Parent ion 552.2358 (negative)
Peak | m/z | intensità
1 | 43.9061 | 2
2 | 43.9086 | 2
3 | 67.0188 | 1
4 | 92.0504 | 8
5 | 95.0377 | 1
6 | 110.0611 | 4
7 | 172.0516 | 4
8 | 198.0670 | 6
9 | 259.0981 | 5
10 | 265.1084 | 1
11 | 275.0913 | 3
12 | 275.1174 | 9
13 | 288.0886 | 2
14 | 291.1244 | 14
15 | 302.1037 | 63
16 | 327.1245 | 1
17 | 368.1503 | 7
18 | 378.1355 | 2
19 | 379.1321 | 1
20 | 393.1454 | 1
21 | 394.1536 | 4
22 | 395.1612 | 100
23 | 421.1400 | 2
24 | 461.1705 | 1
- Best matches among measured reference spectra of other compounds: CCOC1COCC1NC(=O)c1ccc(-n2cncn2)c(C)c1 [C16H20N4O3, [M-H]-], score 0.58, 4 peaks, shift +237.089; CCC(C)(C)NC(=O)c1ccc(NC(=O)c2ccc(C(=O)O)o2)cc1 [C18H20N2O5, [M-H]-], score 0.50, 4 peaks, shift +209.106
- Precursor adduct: [M+HCOO]-
- Candidate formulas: C29H29N7O2 (-1.3 ppm), C20H43ClFN3O4S2 (+1.7 ppm), C20H43ClNO9P (+2.4 ppm), C26H38FN3O2S2 (-2.7 ppm), C20H35ClF5N5O2 (-4.6 ppm); 120 CHNOPSFCl formulas within 5 ppm
- Identify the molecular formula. C29H29N7O2
- what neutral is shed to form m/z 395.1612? C7H11NO3
- Note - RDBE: 19
- Structural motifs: amide, tertiary amine, aniline nitrogen, benzene ring, pyridine, pyrimidine
- Can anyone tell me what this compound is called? JNK-IN-8
- Candidate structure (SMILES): Cc1cc(NC(=O)c2cccc(NC(=O)C=CCN(C)C)c2)ccc1Nc1nccc(-c2cccnc2)n1
- Instrument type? Orbitrap ID-X
- Collision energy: 60% (normalized)
